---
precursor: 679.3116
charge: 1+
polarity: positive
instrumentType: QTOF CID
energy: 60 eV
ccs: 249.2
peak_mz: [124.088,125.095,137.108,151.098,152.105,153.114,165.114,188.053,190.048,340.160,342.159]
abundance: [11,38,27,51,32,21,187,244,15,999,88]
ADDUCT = [2M+H]+
FORMULA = C18H21N5S
RDBE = 11
SMILES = CCc1nnc2n1CCN(Cc1sc(-c3ccccc3)nc1C)C2
